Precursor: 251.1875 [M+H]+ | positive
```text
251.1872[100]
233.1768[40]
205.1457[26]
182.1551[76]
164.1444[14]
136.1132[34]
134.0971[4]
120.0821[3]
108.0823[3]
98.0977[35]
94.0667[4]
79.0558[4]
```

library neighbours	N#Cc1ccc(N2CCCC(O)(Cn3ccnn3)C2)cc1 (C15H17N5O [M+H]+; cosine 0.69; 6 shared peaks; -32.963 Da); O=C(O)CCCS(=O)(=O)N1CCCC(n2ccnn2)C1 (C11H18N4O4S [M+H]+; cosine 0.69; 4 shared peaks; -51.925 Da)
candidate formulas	C10H23FN4O2 (-1.1 ppm), C11H27N2O2P (-3.2 ppm), C13H22N4O (+3.4 ppm), C12H27ClN2O (-3.9 ppm), C12H26O5 (+8.8 ppm)
formula	C13H22N4O
rdbe	5
smiles	OC1(CN2CCC(Cn3cncn3)CC2)CCC1
name	1-({4-[(1H-1,2,4-triazol-1-yl)methyl]piperidin-1-yl}methyl)cyclobutan-1-ol
instrument	Bruker timsTOF Pro 2
collision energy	20/40/60 eV combined
ccs	161.4
